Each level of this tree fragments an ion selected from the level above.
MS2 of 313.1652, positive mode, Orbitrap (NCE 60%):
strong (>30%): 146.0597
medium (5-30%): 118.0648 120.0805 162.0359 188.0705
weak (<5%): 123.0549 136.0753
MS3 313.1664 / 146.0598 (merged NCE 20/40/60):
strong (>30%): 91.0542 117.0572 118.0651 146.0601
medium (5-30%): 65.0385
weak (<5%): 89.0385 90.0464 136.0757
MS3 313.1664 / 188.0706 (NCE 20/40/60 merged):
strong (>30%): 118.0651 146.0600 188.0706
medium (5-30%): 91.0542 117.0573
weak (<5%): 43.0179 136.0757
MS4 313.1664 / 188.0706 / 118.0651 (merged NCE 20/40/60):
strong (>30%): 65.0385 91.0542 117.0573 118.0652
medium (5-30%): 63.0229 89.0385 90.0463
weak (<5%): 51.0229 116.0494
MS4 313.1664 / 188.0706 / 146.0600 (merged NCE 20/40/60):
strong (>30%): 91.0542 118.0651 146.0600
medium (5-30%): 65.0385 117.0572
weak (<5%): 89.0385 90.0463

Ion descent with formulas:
C17H21N4O2+, minus C8H13N3O gives C9H8NO+
C17H21N4O2+, minus C6H11N3 gives C11H10NO2+, minus C3H2O2 gives C8H8N+
C17H21N4O2+, minus C6H11N3 gives C11H10NO2+, minus C2H2O gives C9H8NO+
State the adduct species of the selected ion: [M+H]+
Composition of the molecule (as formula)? C17H20N4O2
Best-matching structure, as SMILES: C1Cc2cc(C(=O)Nc3cn(C)nc3CC)ccc2N1C(C)=O
